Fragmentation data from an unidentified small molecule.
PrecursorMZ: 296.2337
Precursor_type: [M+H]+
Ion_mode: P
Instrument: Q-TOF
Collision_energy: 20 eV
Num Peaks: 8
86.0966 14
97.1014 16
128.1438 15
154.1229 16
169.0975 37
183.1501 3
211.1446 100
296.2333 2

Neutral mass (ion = [M+H]+): 296.2337 - 1.0073 = 295.2264 Da.
6 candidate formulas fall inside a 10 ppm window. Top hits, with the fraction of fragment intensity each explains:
C9H29N9S -0.8 ppm, 91%
C16H29N3O2 +1.5 ppm, 100%
C11H30ClN7 +4.4 ppm, 64%
C14H28F3N3 +9.8 ppm, 22%
Flag: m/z 183.1501 has no C9H29N9S-derived formula; C16H29N3O2 gives C10H19N2O+.
Of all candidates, C16H29N3O2 explains the product ions best (+1.5 ppm, RDBE 4).
Observed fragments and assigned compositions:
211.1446 C11H19N2O2+, loss of piperidine (C5H11N)
169.0975 C8H13N2O2+, loss of C8H17N
154.1229 C9H16NO+, loss of C7H14N2O
128.1438 C8H18N+, loss of C8H12N2O2
97.1014 C7H13+, loss of C9H17N3O2
86.0966 C5H12N+, loss of C11H18N2O2
Putative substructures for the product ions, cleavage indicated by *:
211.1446 *C(=O)CNC(=O)N(C)C1CCC(C)CC1
169.0975 *C(=O)NCC(=O)N1CCCCC1
154.1229 *C(=O)N(C)C1CCC(C)CC1
128.1438 *N(C)C1CCC(C)CC1
Candidate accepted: CC1CCC(N(C)C(=O)NCC(=O)N2CCCCC2)CC1, C16H29N3O2.
